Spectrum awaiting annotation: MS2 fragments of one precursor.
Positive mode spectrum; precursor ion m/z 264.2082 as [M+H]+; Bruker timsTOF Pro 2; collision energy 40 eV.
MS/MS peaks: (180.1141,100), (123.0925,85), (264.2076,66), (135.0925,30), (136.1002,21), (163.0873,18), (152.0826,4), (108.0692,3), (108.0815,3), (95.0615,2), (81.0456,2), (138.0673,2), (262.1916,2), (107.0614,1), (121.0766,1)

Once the [M+H]+ adduct is accounted for, M = 264.2082 - 1.0073 = 263.2009 Da.
A 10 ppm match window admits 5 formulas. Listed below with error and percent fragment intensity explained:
C12H26FN3O2 +0.1 ppm, 0%
C13H30NO2P -1.9 ppm, 0%
C15H25N3O +4.4 ppm, 99%
The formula C15H25N3O best accounts for the observed fragments, at +4.4 ppm and RDBE 5.
Diagnostic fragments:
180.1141 C9H14N3O+, loss of C6H12
163.0873 C9H11N2O+, loss of C6H15N
152.0826 C7H10N3O+, loss of C8H16
136.1002 C8H12N2+, loss of C7H14NO
135.0925 C8H11N2+, loss of C7H15NO
123.0925 C7H11N2+, loss of C8H15NO
108.0692 C6H8N2+, loss of C9H18NO
Cleavage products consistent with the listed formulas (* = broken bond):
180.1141 *NC(=O)Cn1cnc2c1CCCC2
163.0873 *C(=O)Cn1cnc2c1CCCC2
136.1002 *Cn1cnc2c1CCCC2
135.0925 *Cn1cnc2c1CCCC2
Spectrum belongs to N-(3,3-dimethylbutan-2-yl)-2-(4,5,6,7-tetrahydro-1H-1,3-benzodiazol-1-yl)acetamide (C15H25N3O); structure given as CC(NC(=O)Cn1cnc2c1CCCC2)C(C)(C)C.
A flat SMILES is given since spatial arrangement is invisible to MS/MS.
